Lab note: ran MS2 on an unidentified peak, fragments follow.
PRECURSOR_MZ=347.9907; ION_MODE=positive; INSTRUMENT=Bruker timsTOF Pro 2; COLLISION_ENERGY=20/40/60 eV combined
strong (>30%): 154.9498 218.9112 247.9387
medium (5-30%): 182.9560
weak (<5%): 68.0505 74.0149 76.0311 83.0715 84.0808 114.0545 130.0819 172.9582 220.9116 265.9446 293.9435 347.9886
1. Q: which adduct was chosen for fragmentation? [M+H]+
2. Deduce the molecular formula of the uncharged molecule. C12H14BrNO4S
3. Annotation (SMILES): O=C(O)CN(CC1CC1)S(=O)(=O)c1ccc(Br)cc1
